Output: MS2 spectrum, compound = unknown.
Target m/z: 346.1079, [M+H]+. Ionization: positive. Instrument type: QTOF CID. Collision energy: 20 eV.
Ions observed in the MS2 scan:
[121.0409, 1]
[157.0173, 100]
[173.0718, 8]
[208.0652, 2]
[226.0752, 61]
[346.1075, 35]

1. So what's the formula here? C16H16ClN5O2
2. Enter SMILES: Cc1c(Cl)c(C(=O)N2CCC(Oc3ccc(C#N)cn3)C2)nn1C
